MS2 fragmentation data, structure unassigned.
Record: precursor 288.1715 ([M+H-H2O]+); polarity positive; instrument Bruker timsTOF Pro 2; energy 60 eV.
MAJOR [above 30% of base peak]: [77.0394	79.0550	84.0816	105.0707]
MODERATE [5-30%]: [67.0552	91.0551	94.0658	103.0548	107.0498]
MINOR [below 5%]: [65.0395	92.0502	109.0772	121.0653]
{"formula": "C16H23N3O3", "name": "1-{2-[3-(1-methyl-1H-pyrrol-2-yl)morpholin-4-yl]-2-oxoethyl}piperidin-2-one", "smiles": "C(=O)(CN1CCCCC1=O)N1CCOCC1c1cccn1C"}
